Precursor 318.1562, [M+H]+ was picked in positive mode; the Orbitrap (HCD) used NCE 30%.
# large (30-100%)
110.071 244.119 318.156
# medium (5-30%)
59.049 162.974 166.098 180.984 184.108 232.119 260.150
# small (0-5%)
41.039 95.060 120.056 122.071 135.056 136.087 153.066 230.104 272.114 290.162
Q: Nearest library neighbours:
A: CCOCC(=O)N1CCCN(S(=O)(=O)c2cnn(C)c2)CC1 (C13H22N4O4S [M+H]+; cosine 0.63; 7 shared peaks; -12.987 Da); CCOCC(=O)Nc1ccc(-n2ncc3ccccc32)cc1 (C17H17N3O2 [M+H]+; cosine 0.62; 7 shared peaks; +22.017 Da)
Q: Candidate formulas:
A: C15H19N5O3 (+0.4 ppm), C13H21F2N5S (+1.1 ppm), C9H25Cl2N7O (-2.6 ppm), C11H23F3N3O2P (+2.9 ppm), C12H26ClF2N3S (-4.7 ppm); 17 CHNOPSFCl formulas within 5 ppm
Q: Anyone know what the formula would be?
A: C15H19N5O3
Q: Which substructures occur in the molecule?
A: amide, pyrazole, pyrimidine
Q: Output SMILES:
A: c1(-n2nc(C)cc2NC(=O)COCC)nc(=O)c2c([nH]1)CCC2
